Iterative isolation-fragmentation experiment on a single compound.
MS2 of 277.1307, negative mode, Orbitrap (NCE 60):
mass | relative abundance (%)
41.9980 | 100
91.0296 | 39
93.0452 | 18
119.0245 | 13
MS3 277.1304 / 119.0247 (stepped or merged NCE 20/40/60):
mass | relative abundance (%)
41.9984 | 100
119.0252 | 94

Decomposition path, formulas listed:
C13H17N4O3-, minus C7H14N2O2 gives C6H3N2O-
Q: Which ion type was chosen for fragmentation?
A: [M-H]-
Q: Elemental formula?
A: C13H18N4O3
Q: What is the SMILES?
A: CN(CC1CCOC1)C(=O)Nc1cccc(C(N)=O)n1
